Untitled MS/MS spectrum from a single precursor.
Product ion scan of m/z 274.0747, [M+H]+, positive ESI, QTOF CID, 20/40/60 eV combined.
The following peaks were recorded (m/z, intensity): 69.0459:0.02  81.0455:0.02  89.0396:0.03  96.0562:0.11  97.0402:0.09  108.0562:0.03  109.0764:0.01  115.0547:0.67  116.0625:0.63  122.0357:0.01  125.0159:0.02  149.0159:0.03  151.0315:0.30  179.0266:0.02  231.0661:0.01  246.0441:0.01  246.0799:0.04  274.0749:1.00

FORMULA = C14H12ClN3O
SMILES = C1CC1(C(=O)Nc1cnccn1)c1cccc(Cl)c1
